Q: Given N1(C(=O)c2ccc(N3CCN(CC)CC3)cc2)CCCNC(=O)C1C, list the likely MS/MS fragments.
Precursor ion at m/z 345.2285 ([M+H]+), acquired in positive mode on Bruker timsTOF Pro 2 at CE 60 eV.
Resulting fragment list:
dominant: [105.034 [C7H5O+] 146.061 [C9H8NO+] 217.134 [C13H17N2O+]]
intermediate: [77.039 [C6H5+] 84.081 [C5H10N+] 91.054 117.058 [C8H7N+] 118.041 118.065 [C8H8N+] 133.089 [C9H11N+] 160.099 [C10H12N2+] 174.114 [C11H14N2+]]
Collision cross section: 190.7
